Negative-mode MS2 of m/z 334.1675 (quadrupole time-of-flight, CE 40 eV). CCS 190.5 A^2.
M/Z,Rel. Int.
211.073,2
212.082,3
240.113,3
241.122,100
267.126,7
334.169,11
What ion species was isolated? [M-H]-. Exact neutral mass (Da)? 335.1746. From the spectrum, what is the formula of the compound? C19H21N5O. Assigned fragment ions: 241.122 C14H15N3O-. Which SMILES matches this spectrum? CCC(C)c1nccc(Nc2ccc(Oc3ccc(C)nn3)cc2)n1.
